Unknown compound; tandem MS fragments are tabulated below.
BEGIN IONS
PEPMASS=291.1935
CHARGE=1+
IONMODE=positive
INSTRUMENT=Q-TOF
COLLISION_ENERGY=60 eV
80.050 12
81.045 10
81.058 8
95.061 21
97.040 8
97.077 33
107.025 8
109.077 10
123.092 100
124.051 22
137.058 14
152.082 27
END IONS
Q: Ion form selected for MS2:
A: [M+H]+
Q: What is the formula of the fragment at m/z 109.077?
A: C6H9N2+
Q: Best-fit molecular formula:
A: C14H22N6O
Q: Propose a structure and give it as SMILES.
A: N(C(=O)NC(C)c1cnn(C)c1C)c1cn(C)nc1CC
